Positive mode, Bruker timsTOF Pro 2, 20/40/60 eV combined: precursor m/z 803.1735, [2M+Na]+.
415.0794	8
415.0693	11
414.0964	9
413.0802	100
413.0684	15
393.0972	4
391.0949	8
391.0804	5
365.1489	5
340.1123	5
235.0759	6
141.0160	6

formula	C15H22N2O6S2
rdbe	6
groups	carboxylic acid, amide, sulfonamide, morpholine, thiophene
smiles	Cc1cc(C(=O)N2CCOC(CN(CC(=O)O)S(C)(=O)=O)C2)sc1C
name	2-(N-{[4-(4,5-dimethylthiophene-2-carbonyl)morpholin-2-yl]methyl}methanesulfonamido)acetic acid
